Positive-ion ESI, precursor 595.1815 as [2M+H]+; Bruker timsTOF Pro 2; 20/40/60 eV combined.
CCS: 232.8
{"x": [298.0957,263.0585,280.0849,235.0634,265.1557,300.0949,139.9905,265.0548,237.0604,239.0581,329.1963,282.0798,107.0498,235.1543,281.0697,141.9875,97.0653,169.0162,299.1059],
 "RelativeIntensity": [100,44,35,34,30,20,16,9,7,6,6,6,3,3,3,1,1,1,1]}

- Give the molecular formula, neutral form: C13H16ClN3O3
- SMILES: NC(=O)CC1(O)CCCN(C(=O)c2ccncc2Cl)C1
